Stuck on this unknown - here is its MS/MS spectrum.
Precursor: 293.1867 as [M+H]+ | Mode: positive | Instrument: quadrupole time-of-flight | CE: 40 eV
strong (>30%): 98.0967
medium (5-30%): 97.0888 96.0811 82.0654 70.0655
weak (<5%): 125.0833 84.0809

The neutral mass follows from [M+H]+ as 293.1867 - 1.0073 = 292.1794 Da.
formula_candidates=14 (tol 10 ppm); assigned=C16H24N2O3; error=+2.5 ppm; rdbe=6
The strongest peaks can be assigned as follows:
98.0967 C6H12N+, loss of C10H13NO3
97.0888 C6H11N+, loss of C10H14NO3
96.0811 C6H10N+, loss of C10H15NO3
82.0654 C5H8N+, loss of C11H17NO3
70.0655 C4H8N+, loss of C12H17NO3
With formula C16H24N2O3, the structure that explains the spectrum is CCOc1ccccc1OCC(=O)NC1CCCN(C)C1.
